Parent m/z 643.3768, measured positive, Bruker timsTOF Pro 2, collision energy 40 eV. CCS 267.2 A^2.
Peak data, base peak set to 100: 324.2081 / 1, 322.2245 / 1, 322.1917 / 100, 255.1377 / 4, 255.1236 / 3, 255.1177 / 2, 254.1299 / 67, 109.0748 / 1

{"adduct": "[2M+H]+", "formula": "C20H23N3O", "fragments": "322.1917 C20H24N3O+; 254.1299 C15H16N3O+", "groups": "amide; aniline nitrogen; benzene ring; pyridine", "smiles": "O=C(Nc1cccc(NC2CCCC2)c1)C1CC1c1cccnc1"}
